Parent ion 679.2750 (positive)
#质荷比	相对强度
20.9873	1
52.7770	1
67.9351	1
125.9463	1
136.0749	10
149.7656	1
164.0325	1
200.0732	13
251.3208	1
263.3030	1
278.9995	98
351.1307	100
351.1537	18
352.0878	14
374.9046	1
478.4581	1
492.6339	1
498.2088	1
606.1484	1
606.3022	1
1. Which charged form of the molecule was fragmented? [2M+Na]+
2. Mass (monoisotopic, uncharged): 328.1423
3. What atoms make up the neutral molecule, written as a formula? C18H20N2O4
4. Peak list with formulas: 136.0749 C8H10NO+
5. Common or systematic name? 3-methyl-1-[3-(5-phenyl-1,3-oxazol-2-yl)propanoyl]pyrrolidine-3-carboxylic acid
6. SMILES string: CC1(C(=O)O)CCN(C(=O)CCc2ncc(-c3ccccc3)o2)C1
7. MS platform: Bruker timsTOF Pro 2
8. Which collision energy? 60 eV
9. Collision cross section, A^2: 246.5
